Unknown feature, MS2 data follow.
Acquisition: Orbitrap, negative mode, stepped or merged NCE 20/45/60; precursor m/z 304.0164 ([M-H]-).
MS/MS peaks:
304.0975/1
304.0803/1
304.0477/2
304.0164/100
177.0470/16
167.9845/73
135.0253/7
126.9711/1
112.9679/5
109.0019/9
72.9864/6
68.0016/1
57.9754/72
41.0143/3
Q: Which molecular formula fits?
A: C11H7F4N3OS
Q: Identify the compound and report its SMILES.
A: O=C(Cc1ccc(F)cc1)Nc1nnc(C(F)(F)F)s1
